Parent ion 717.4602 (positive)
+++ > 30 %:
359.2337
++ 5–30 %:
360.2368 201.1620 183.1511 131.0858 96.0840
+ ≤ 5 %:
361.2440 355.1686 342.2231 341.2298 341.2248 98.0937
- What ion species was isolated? [2M+H]+
- Neutral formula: C21H30N2O3
- Double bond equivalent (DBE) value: 8
- What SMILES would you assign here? O=C(C1CCCc2ccccc21)N1CCC(O)(CN2CCOCC2)CC1
- MS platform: Bruker timsTOF Pro 2
- Collision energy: stepped 20/40/60 eV
- Collision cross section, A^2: 269.7
